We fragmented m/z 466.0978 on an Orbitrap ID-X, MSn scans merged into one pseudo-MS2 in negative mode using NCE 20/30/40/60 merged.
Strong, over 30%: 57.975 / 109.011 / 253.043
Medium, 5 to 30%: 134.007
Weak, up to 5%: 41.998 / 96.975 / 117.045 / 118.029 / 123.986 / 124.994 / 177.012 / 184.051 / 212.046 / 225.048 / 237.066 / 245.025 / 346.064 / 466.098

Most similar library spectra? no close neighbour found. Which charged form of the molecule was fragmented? [M-H]-. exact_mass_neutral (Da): 467.1052. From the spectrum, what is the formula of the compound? C25H17N5O3S. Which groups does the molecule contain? amide; benzene ring; pyridine; furan; pyrimidine. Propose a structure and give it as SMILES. O=C(NN=Cc1ccc(Sc2nc3ccccc3c(=O)n2-c2ccccc2)o1)c1ccncc1.
